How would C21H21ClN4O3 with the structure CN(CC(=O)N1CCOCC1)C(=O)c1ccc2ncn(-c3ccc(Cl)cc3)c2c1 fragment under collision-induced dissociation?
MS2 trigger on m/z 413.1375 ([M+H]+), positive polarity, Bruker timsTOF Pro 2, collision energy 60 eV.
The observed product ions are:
228.045 (100), 255.036 (25), 227.038 (19, C13H8ClN2+), 200.027 (15), 284.059 (11, C15H11ClN3O+), 192.069 (11), 298.075 (9, C16H13ClN3O+), 241.054 (8), 257.044 (4), 283.061 (3)
CCS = 205.3
